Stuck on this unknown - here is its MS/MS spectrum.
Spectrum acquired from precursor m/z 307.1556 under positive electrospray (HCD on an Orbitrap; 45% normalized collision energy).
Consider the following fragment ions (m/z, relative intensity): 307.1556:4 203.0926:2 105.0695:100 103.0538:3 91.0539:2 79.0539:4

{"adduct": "[M+H]+", "formula": "C18H18N4O", "smiles": "O=c1nc(NCCc2ccccc2)[nH]nc1Cc1ccccc1"}
